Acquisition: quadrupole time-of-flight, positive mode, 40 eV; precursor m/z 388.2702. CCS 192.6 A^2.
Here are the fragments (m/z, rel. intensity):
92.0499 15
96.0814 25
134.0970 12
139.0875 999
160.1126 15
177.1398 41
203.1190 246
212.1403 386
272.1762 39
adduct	[M+H]+
formula	C21H33N5O2
smiles	c1ncccc1CC1CCN(C(=O)NC2CCN(CC(=O)N(C)C)CC2)CC1
